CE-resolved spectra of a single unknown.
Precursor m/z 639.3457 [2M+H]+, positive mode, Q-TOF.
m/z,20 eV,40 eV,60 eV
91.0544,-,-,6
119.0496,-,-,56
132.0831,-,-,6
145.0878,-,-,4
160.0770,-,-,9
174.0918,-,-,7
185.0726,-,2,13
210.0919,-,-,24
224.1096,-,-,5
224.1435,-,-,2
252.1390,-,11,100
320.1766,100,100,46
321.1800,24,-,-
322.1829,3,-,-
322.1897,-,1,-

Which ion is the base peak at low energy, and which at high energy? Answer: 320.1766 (C20H22N3O+) and 252.1390 (C17H18NO+), respectively.
fragments	320.1766 C20H22N3O+; 252.1390 C17H18NO+; 210.0919 C14H12NO+; 185.0726 C11H9N2O+; 119.0496 C8H7O+
formula	C20H21N3O
smiles	CCCc1ccccc1NC(=O)c1cccc(Cn2ccnc2)c1
name	3-[(1H-imidazol-1-yl)methyl]-N-(2-propylphenyl)benzamide
